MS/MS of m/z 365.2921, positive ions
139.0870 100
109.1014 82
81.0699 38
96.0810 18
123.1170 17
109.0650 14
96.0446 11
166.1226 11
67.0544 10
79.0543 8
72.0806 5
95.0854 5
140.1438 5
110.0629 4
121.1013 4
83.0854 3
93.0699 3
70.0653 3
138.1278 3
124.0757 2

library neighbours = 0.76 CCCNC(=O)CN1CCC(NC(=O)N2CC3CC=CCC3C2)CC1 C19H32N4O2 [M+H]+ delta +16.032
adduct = [M+H]+
formula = C20H36N4O2
precursor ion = C20H37N4O2+
fragments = 139.0870 C7H11N2O+, 123.1170 C9H15+, 109.1014 C8H13+, 96.0810 C6H10N+, 81.0699 C6H9+
smiles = CCCNC(=O)CN1CCC(NC(=O)N2CC(C)(C)C3CCCC32)CC1
name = 3,3-dimethyl-N-{1-[(propylcarbamoyl)methyl]piperidin-4-yl}-octahydrocyclopenta[b]pyrrole-1-carboxamide
instrument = Bruker timsTOF Pro 2
collision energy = 60 eV
ccs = 198.9
